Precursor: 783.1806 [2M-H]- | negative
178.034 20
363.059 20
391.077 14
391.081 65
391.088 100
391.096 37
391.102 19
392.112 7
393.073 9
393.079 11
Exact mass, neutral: 392.0943
What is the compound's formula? C20H16N4O3S
Key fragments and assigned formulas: 178.034 C9H8NOS-
What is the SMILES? O(c1ccc(NC(=O)c2ccc3c(c2)NC(=O)CCS3)cc1)c1cnccn1
Instrument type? Bruker timsTOF Pro 2
CE: 60 eV
Collision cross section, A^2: 283.8
